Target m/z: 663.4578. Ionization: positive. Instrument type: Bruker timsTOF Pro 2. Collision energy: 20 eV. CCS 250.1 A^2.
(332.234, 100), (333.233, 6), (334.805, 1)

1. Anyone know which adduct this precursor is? [2M+H]+
2. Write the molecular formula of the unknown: C19H29N3O2
3. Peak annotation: 332.234 C19H30N3O2+
